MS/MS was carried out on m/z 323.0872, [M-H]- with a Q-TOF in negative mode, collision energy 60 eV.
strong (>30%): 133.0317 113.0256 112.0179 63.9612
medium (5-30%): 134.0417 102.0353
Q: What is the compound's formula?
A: C15H17FN2O3S
Q: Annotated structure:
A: N1(S(=O)(=O)c2ccccc2-c2ccno2)CCCC(C)(F)C1
Q: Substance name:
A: 3-fluoro-3-methyl-1-[2-(1,2-oxazol-5-yl)benzenesulfonyl]piperidine
